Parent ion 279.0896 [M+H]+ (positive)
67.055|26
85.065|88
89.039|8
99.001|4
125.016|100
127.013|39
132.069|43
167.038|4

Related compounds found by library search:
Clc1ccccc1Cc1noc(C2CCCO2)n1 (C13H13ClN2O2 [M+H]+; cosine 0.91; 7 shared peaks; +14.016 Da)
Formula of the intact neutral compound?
C14H15ClN2O2
Enter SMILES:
CC1CCC(c2nc(Cc3ccc(Cl)cc3)no2)O1
Identify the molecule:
3-[(4-chlorophenyl)methyl]-5-(5-methyloxolan-2-yl)-1,2,4-oxadiazole
Which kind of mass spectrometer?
Bruker timsTOF Pro 2
Collision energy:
40 eV
CCS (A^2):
160.0
